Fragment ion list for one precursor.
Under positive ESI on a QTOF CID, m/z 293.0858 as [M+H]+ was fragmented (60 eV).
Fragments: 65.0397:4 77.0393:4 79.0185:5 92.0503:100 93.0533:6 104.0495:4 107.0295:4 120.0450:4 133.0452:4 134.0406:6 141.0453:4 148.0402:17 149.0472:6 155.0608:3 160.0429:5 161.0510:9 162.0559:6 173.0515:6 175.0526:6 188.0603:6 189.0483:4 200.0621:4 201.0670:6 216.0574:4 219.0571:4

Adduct [M+H]+ -> M = 293.0858 - 1.0073 = 292.0785 Da
Entry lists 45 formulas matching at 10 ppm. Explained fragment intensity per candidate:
C14H14FN2O2P +2.8 ppm, 95%
C13H13FN4OS -3.0 ppm, 95%
C13H10F2N4O2 +4.6 ppm, 100%
C8H11ClF2N8 +7.5 ppm, 97%
Coverage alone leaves C13H10F2N4O2 and C8H11ClF2N8 tied. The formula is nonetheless C13H10F2N4O2 (+4.6 ppm, RDBE 10).
MS2 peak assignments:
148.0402 C8H6NO2+, loss of C5H5F2N3
120.0450 C7H6NO+, loss of C6H5F2N3O
104.0495 C7H6N+, loss of C6H5F2N3O2
The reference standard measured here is 6-{[6-(difluoromethyl)pyrimidin-4-yl]amino}-3-methyl-2,3-dihydro-1,3-benzoxazol-2-one, C13H10F2N4O2, N(c1ccc2c(c1)oc(=O)n2C)c1cc(C(F)F)ncn1.
